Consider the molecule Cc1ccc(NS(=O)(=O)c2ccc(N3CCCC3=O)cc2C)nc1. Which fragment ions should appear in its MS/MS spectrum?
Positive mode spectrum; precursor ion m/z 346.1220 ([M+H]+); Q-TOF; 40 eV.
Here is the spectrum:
107.061:21
108.069:59
120.082:33
146.097:32
174.092:100
176.108:34
190.087:33
280.145:44
